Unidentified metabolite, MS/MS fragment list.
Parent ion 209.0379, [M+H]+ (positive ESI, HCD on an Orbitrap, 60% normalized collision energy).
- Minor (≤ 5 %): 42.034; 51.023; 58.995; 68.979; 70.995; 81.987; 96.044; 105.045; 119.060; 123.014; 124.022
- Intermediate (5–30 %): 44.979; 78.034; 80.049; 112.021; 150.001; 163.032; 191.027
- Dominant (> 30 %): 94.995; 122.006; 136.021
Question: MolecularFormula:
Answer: C9H8N2O2S
Question: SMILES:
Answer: c1[nH]c(C(=O)O)cc1-c1csc(C)n1
